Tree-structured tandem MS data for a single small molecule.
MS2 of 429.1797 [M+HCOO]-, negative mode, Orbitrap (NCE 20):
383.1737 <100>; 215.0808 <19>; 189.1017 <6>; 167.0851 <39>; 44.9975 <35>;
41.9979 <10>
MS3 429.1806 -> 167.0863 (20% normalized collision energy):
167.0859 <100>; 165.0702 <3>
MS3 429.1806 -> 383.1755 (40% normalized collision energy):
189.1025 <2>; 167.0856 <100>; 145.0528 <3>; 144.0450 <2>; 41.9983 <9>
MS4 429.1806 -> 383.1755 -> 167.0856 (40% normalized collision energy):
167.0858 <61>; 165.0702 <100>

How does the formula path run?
C26H25N2O4- -(C13H14N2O4)-> C13H11-
C26H25N2O4- -(CH2O2)-> C25H23N2O2- -(C12H12N2O2)-> C13H11-
{"formula": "C25H24N2O2", "class": "Benzene and substituted derivatives / Diphenylmethanes", "name": "N-[2-(5-methoxy-1H-indol-3-yl)ethyl]-2,2-diphenylacetamide", "smiles": "COc1ccc2[nH]cc(CCNC(=O)C(c3ccccc3)c3ccccc3)c2c1"}
